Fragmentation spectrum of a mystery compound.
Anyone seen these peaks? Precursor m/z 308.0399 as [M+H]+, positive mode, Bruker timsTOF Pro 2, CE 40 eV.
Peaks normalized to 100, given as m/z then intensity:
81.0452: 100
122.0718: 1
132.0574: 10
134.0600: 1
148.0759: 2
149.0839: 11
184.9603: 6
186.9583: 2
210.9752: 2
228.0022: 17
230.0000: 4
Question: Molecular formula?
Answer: C13H14BrN3O
Question: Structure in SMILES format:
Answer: Brc1ccc2c(c1)CN(Cc1c[nH]cn1)CCO2
